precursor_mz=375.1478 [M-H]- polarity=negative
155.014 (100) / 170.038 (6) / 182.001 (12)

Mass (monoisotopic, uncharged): 376.1554
Which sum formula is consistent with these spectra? C20H25ClN2O3
What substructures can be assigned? amide, alcohol, methoxy, aniline nitrogen, benzene ring, aryl chloride
Structure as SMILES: CCC(O)CN(CC(=O)Nc1cc(C)c(Cl)cc1OC)c1ccccc1
Which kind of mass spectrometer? Bruker timsTOF Pro 2
Energy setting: 40 eV
CCS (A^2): 193.3
